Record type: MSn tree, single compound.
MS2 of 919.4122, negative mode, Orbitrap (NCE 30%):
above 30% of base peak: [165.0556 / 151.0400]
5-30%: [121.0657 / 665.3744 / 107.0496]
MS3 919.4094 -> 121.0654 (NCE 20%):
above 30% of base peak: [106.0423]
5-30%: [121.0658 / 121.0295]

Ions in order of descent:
C50H63O16- -(C42H54O15)-> C8H9O-
Adduct	[M-H]-
Formula	C50H64O16
Smiles	COc1cccc(C)c1C(=O)OC1CC(OC2C(O)CC(OC3CCCC4C3C=CC3CCCCC=CC5C=C(C(=O)O)C(C)CC56OC(=O)C(=C6O)OC(=O)C34C)OC2C)OC(C)C1O
Name	Deschlorothricin
